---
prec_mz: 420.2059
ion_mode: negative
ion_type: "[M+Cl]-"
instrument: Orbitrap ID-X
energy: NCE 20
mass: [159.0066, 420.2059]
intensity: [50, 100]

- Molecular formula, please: C22H31N3O3
- SMILES: c1(-c2ccc(C(C)NC(=O)NC(CO)CC(O)C(C)(C)C)cc2)ccncc1
- Chemical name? 3-(1,4-dihydroxy-5,5-dimethylhexan-2-yl)-1-{1-[4-(pyridin-4-yl)phenyl]ethyl}urea
